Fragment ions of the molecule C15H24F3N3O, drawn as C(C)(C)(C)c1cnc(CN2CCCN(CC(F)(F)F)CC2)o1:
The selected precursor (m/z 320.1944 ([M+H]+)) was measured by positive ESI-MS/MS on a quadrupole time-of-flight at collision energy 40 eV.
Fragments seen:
70.066 | 7 / 82.066 | 8 / 84.082 | 12 / 94.065 | 5 / 96.081 | 32 / 110.021 | 9 /
126.053 | 7 / 138.092 | 9 / 152.068 | 24 / 164.068 | 16 / 166.085 | 5 / 195.111 | 100
Ion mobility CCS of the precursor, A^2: 174.2
